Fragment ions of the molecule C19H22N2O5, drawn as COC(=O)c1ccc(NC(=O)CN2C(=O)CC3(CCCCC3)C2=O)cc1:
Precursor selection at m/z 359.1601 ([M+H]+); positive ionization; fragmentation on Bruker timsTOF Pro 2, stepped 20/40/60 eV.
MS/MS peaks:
WEAK [≤ 5 %]: 79.0543 93.0700 107.0857 124.1124 152.0712. MEDIUM [5–30 %]: 67.0544 81.0699 109.0652 109.1016 123.0810 208.0976 359.1603. STRONG [> 30 %]: 95.0858 152.1078 180.1027.
Collision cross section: 194.5
